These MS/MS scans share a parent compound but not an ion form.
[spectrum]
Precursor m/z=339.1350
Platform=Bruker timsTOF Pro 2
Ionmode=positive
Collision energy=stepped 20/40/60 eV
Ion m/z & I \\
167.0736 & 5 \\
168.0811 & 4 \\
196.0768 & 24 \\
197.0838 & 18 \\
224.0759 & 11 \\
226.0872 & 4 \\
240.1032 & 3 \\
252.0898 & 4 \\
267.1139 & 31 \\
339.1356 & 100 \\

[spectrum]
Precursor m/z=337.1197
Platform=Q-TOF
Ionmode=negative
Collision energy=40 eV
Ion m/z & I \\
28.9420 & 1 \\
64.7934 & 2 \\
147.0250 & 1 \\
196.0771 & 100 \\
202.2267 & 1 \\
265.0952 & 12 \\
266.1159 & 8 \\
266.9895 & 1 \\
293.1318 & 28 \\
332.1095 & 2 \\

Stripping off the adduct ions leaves 338.1277 from 339.1350 as [M+H]+, 338.1270 from 337.1197 as [M-H]-.
1. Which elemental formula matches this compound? C19H18N2O4
2. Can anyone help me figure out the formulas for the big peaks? from the [M+H]+ precursor, 267.1139 C16H15N2O2+, 197.0838 C13H11NO+, 196.0768 C13H10NO+, 168.0811 C12H10N+, 167.0736 C12H9N+
3. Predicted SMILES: N(C(=O)c1cncc(-c2ccc3c(c2)CCO3)c1)C1CC(C(=O)O)C1
